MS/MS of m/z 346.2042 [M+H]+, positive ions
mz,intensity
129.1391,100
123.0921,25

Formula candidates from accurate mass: C10H26ClF2N9 (+0.4 ppm), C18H24FN5O (+1.3 ppm), C14H29F2NO6 (+1.8 ppm), C15H25F2N5O2 (-2.1 ppm), C16H29FN3O2P (-3.5 ppm); 11 CHNOPSFCl formulas within 5 ppm
Anyone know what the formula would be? C18H24FN5O
Fragmentation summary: 129.1391 C7H17N2+, 123.0921 C7H11N2+
Which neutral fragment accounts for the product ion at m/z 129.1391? C11H8FN3O
In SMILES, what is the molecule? CCN1CCCN(C(=O)Nc2cnn(-c3ccccc3F)c2C)CC1
Instrument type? Orbitrap ID-X
Energy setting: NCE 30%
